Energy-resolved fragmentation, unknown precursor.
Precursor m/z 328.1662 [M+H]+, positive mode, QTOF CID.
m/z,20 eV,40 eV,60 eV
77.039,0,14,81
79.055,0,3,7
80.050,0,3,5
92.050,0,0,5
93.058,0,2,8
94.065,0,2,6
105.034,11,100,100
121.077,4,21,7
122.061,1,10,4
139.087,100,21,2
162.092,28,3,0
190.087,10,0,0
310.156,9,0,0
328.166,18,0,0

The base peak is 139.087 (C7H11N2O+) when the collision energy is low and 105.034 (C7H5O+) when it is high.
Q: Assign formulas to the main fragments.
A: 190.087 C11H12NO2+, 162.092 C10H12NO+, 139.087 C7H11N2O+, 121.077 C7H9N2+, 105.034 C7H5O+, 77.039 C6H5+
Q: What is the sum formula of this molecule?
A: C18H21N3O3
Q: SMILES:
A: CCC(NC(=O)c1ccccc1)C(=O)NCc1cccc(CO)n1
